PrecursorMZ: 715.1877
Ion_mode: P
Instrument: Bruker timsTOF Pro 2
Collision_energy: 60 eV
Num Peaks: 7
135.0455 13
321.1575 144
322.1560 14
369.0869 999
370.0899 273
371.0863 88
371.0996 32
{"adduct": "[2M+Na]+", "formula": "C17H18N2O4S", "groups": "amide; benzene ring; thiophene", "smiles": "CN(Cc1ccc2c(c1)OCO2)C(=O)CCNC(=O)c1cccs1", "name": "N-[(1,3-dioxaindan-5-yl)methyl]-N-methyl-3-[(thiophen-2-yl)formamido]propanamide"}
